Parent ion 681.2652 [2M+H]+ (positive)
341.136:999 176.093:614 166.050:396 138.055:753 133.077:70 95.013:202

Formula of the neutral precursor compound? C16H16N6O3. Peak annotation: 341.136 C16H17N6O3+, 176.093 C8H10N5+, 166.050 C8H8NO3+, 138.055 C7H8NO2+, 133.077 C8H9N2+, 95.013 C5H3O2+. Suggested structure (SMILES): CC(NC(=O)c1ccco1)C(=O)Nc1cccc(-c2nnnn2C)c1. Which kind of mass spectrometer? Bruker timsTOF Pro 2. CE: stepped 20/40/60 eV. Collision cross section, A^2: 252.0.
